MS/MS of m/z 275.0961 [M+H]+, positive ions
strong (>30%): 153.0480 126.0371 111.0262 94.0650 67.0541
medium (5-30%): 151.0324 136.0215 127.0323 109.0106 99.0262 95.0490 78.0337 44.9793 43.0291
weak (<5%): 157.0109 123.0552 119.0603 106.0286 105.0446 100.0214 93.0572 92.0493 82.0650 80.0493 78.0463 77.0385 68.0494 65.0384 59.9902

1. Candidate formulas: C13H14N4OS (0.0 ppm), C10H12F2N4O3 (+3.9 ppm), C10H21ClFO3P (-4.6 ppm); 16 CHNOPSFCl formulas within 5 ppm
2. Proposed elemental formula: C13H14N4OS
3. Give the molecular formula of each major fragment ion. 153.0480 C7H9N2S+, 151.0324 C7H7N2S+, 136.0215 C7H6NS+, 127.0323 C5H7N2S+, 126.0371 C6H8NS+, 109.0106 C6H5S+, 106.0286 C6H4NO+, 78.0337 C5H4N+
4. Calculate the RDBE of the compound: 9
5. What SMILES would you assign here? Nc1nc2c(s1)CC(NC(=O)c1ccncc1)CC2
6. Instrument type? Orbitrap ID-X
7. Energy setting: NCE 60%
